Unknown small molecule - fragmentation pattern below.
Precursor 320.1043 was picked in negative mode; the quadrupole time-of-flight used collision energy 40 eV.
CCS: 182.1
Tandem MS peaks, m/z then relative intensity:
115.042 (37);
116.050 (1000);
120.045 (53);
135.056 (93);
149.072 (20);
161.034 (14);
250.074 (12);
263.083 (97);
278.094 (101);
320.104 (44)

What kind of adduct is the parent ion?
[M-H]-
How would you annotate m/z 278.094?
C16H12N3O2-
Which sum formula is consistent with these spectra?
C18H15N3O3
Does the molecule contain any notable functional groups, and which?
amide, lactam, benzene ring, indole
Identify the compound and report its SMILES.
c1(C(=O)Nc2ccc3c(c2)N(C)C(=O)CO3)ccc2[nH]ccc2c1
